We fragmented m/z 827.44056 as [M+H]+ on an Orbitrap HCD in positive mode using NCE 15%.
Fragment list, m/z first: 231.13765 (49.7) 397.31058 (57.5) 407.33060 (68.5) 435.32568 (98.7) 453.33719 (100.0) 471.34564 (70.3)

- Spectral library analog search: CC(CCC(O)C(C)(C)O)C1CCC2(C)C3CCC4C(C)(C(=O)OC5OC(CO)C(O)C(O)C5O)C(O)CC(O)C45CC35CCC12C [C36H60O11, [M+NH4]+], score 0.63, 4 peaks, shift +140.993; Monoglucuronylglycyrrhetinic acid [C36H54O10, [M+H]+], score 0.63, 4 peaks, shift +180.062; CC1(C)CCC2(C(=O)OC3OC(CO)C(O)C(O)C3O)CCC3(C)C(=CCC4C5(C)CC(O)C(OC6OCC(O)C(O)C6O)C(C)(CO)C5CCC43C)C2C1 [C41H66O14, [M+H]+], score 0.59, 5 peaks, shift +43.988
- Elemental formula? C42H66O16
- Any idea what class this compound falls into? Lipids and lipid-like molecules > Prenol lipids > Terpene glycosides
- Best-matching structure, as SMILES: CC1(C)CCC2(C(=O)OC3OC(CO)C(O)C(O)C3O)CCC3(C)C(=CCC4C5(C)CCC(OC6OC(C(=O)O)C(O)C(O)C6O)C(CO)(CO)C5CCC43C)C2C1
